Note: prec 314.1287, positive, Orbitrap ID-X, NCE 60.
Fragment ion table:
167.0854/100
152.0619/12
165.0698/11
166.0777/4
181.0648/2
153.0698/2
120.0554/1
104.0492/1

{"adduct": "[M+H]+", "formula": "C20H15N3O", "groups": "ketone; benzene ring", "smiles": "O=C(Cn1nnc2ccccc21)c1ccc(-c2ccccc2)cc1"}
